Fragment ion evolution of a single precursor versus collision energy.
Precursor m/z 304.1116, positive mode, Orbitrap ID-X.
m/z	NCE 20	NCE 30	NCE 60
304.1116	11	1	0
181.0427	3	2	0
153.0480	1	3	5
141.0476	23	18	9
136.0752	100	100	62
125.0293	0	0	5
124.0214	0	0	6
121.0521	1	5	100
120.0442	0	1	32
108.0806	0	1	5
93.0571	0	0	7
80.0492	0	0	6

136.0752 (C8H10NO+) is most intense at low collision energy but is overtaken by 121.0521 (C7H7NO+) at high collision energy.
Name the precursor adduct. [M+H]+. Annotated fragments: 141.0476 C6H9N2S+; 136.0752 C8H10NO+; 121.0521 C7H7NO+; 120.0442 C7H6NO+. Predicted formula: C15H17N3O2S. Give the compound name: 2-(2-methoxyanilino)-N'-[(3-methylthien-2-yl)methylene]acetohydrazide. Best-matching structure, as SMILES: COc1ccccc1NCC(=O)NN=Cc1sccc1C.
